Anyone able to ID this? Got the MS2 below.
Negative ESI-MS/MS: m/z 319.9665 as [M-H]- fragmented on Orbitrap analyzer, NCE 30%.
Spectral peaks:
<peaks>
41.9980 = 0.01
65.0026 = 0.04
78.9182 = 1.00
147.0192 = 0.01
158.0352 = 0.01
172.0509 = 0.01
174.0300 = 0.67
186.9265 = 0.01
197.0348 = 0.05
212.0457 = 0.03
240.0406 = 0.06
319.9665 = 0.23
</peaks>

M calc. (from [M-H]-): 319.9665 + 1.0073 = 320.9738 Da
Allowing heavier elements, C12H8BrN3O3 fits at -3.5 ppm (RDBE 10).
The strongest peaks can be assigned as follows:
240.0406 C12H6N3O3-, loss of hydrogen bromide (BrH)
174.0300 C8H4N3O2-, loss of C4H3BrO
78.9182 Br-, loss of C12H7N3O3; bromide
65.0026 C4HO-, loss of C8H6BrN3O2
It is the C12H8BrN3O3 compound drawn as O=C(Nc1ccc2[nH]c(=O)[nH]c2c1)c1ccc(Br)o1.
